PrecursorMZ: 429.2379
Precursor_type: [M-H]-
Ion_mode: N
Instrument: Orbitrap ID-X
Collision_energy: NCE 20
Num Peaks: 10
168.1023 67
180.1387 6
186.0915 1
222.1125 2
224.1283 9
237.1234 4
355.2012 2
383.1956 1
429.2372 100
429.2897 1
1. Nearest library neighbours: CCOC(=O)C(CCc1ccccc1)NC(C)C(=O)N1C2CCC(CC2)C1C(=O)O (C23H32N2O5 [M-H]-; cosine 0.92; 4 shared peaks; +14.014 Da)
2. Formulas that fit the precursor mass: C24H34N2O5 (-3.7 ppm), C17H34ClF3N6O (+4.0 ppm), C16H36ClFN6O4 (-4.4 ppm), C23H40FO2PS (-4.4 ppm), C25H32F2N2O2 (+4.6 ppm); 44 CHNOPSFCl formulas within 5 ppm
3. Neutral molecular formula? C24H34N2O5
4. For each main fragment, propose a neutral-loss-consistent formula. 237.1234 C12H17N2O3-, 224.1283 C12H18NO3-, 180.1387 C11H18NO-, 168.1023 C9H14NO2-
5. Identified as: trandolapril
6. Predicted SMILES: CCOC(=O)C(CCc1ccccc1)NC(C)C(=O)N1C(C(=O)O)CC2CCCCC21
